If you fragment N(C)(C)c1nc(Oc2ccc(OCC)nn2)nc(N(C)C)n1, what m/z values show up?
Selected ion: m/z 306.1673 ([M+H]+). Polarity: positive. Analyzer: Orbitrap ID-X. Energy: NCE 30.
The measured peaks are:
strong (>30%): 261.1093 306.1673
medium (5-30%): 72.0442 96.0554 166.1087 184.1192 193.1083 278.1361
weak (<5%): 165.0769 233.0782 236.1141
